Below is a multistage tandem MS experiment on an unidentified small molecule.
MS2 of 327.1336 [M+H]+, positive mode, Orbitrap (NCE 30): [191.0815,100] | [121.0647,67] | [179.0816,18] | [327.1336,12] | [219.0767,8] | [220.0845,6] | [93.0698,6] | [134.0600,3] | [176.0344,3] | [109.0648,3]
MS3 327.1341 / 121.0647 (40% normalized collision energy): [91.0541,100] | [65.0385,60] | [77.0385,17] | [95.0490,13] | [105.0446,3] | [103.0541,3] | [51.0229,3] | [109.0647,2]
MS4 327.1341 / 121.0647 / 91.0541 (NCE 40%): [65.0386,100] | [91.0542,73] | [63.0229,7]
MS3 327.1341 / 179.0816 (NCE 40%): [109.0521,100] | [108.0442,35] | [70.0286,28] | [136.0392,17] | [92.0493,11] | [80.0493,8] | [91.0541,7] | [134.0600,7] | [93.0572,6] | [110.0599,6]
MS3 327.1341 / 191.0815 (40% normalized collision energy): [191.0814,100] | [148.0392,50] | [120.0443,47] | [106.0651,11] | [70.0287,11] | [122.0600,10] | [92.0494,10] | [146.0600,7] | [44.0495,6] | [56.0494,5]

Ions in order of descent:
C18H19N2O4+, minus C10H10N2O3 gives C8H9O+, minus CH2O gives C7H7+
C18H19N2O4+, minus C9H8O2 gives C9H11N2O2+
C18H19N2O4+, minus C8H8O2 gives C10H11N2O2+
What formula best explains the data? C18H18N2O4. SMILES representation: Cc1cccc(OCC(=O)Nc2ccc3c(c2)C(=O)NCCO3)c1.
